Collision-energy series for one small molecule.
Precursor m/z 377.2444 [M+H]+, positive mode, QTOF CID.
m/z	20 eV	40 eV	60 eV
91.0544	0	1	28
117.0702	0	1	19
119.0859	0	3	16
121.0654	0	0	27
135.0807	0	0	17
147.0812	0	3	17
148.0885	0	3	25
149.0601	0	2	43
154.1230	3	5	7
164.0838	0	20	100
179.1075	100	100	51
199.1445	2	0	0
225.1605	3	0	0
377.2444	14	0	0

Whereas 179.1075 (C11H15O2+) is the most intense fragment under gentle conditions, 164.0838 (C10H12O2+) prevails under harsh ones.
Fragments: 179.1075 C11H15O2+; 164.0838 C10H12O2+; 149.0601 C9H9O2+; 148.0885 C10H12O+; 147.0812 C10H11O+; 135.0807 C9H11O+; 121.0654 C8H9O+; 119.0859 C9H11+
Formula: C21H32N2O4
Smiles: COc1cc(C)c(C(C)NC(=O)CN2CCOC3(CCCC3)C2)cc1OC
